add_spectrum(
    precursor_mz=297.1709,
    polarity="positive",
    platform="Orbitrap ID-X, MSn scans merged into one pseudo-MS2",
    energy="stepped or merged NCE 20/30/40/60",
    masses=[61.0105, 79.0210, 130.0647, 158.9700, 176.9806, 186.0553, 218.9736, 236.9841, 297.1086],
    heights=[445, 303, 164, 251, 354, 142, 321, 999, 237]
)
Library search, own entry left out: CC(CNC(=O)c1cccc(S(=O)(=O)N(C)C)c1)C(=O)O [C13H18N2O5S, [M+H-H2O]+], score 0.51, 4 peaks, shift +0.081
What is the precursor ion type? [M+H-H2O]+
Theoretical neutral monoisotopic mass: 314.1743
Which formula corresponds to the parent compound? C17H22N4O2
Any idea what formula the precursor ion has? C17H21N4O+
What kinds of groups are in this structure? amide, alcohol, benzene ring, piperidine
Give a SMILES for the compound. CC1CCN(C(=O)Cn2cc(C(O)c3ccccc3)nn2)CC1
